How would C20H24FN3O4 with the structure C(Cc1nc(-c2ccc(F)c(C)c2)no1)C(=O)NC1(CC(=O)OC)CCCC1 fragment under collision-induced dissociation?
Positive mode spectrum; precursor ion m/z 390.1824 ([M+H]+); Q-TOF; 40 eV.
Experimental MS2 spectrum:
strong, above 30% of base peak:
81.0702 [C6H9+]; 100.0398 [C4H6NO2+]; 109.0652 [C7H9O+]; 151.0674 [C8H8FN2+]; 205.0786 [C11H10FN2O+]
medium, 5-30%:
72.0445 [C3H6NO+]; 79.0547 [C6H7+]; 82.0290 [C4H4NO+]; 84.0809 [C5H10N+]; 99.0811 [C6H11O+]; 141.0917 [C8H13O2+]; 162.0723; 163.0704; 177.0830 [C10H10FN2+]; 232.0890 [C12H11FN3O+]; 233.0750
weak, below 5%:
77.0391 [C6H5+]; 178.0669; 188.0516 [C11H7FNO+]; 204.0941 [C11H11FN3+]
